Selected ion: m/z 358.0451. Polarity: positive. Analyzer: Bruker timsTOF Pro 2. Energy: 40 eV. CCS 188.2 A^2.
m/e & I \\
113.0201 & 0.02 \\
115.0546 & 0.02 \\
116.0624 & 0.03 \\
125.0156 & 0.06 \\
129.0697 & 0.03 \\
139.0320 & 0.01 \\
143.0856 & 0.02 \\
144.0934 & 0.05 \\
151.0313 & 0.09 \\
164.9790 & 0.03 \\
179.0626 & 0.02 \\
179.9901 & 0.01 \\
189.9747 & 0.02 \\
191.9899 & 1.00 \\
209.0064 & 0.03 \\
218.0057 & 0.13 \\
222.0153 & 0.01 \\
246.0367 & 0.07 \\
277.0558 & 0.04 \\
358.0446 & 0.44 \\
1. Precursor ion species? [M+H]+
2. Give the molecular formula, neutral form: C14H16ClN3O2S2
3. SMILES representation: NS(=O)(=O)c1cnc(N2CCC(c3ccc(Cl)cc3)CC2)s1
4. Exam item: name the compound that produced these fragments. 2-[4-(4-chlorophenyl)piperidin-1-yl]-1,3-thiazole-5-sulfonamide
